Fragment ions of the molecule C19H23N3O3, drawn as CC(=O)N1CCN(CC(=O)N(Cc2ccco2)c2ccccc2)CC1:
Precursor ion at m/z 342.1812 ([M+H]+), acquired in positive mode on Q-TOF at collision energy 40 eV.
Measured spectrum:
70.0654,6.5 C4H8N+
81.0337,100.0 C5H5O+
86.0602,11.3 C4H8NO+
97.0755,4.3 C5H9N2+
99.0919,78.2 C5H11N2+
112.0762,23.1 C6H10NO+
139.0867,6.2 C7H11N2O+
141.1025,87.1 C7H13N2O+
CCS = 186.3
